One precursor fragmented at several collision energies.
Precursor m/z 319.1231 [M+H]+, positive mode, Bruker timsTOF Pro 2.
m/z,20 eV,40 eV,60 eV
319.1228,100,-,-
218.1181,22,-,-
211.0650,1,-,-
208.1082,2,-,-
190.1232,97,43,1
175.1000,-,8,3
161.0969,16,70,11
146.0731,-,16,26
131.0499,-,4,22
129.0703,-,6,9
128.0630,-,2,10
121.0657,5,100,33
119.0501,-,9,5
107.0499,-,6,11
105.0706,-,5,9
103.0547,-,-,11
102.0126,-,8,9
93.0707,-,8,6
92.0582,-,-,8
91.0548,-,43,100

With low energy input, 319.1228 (C15H19N4O2S+) is the prominent product ion; with high energy input, 91.0548 (C7H7+) is.
Formula	C15H18N4O2S
Smiles	COc1ccccc1C1CCCN1CC(=O)Nc1nncs1
